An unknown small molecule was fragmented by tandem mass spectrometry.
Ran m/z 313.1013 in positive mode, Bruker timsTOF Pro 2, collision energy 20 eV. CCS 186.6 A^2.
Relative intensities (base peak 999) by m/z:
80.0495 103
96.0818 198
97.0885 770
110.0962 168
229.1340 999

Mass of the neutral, [M+H]+ basis: 313.1013 - 1.0073 = 312.0940 Da
56 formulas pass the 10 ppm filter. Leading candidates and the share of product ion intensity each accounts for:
C11H22Cl2N4S -0.6 ppm, 100%
C14H17FN2O3S -1.2 ppm, 100%
C17H16N2O2S +2.5 ppm, 100%
C9H20N4O4S2 +4.6 ppm, 100%
No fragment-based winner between C14H17FN2O3S and C11H22Cl2N4S; C14H17FN2O3S is assigned (-1.2 ppm, RDBE 7).
Taking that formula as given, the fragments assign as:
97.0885 C6H11N+, loss of C8H7FNO3S
96.0818 C6H10N+, loss of C8H8FNO3S
80.0495 C5H6N+, loss of C9H12FNO3S
Formula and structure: C14H17FN2O3S; CC1(F)CCCN(S(=O)(=O)Cc2noc3ccccc23)C1
